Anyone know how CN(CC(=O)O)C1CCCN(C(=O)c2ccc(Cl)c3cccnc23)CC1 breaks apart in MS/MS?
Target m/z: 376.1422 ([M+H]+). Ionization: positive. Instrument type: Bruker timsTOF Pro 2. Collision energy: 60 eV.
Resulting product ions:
30-100%: 162.0109 [C9H5ClN+] 190.0060 [C10H5ClNO+]
5-30%: 126.0342 [C9H4N+] 127.0421 [C9H5N+]
